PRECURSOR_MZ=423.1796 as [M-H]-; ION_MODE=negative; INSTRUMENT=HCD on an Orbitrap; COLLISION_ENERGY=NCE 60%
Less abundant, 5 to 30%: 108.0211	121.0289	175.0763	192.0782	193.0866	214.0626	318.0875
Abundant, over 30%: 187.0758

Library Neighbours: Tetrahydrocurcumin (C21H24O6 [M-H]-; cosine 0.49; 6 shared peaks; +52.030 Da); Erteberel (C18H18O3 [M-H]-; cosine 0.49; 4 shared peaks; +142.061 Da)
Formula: C25H28O6
Fragments: 318.0875 C20H14O4-; 214.0626 C13H10O3-; 193.0866 C11H13O3-; 192.0782 C11H12O3-; 187.0758 C12H11O2-; 175.0763 C11H11O2-; 121.0289 C7H5O2-; 108.0211 C6H4O2-
Class: Phenylpropanoids and polyketides > Stilbenes
Groups: ketone, phenol, alcohol, methoxy, benzene ring
Smiles: CC1(C)C=Cc2c(ccc(CC(=O)c3cc4c(cc3O)OC(C)(C)C(O)C4)c2OC)O1
Name: Dihydromunduletone
